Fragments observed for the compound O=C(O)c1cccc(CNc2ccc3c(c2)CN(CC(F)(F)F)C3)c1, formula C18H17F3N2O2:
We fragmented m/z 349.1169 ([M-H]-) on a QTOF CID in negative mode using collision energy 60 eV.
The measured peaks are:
m/z: 68.9966; 104.0509; 104.0545; 120.0812; 130.0537; 140.0504; 143.0624; 145.0790; 153.0446; 154.0538; 155.0624; 160.0432; 167.0619; 193.0588; 215.0803; 229.0775
RA: 57; 22; 10; 15; 38; 66; 17; 13; 10; 36; 13; 10; 22; 12; 100; 6
Collision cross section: 183.3
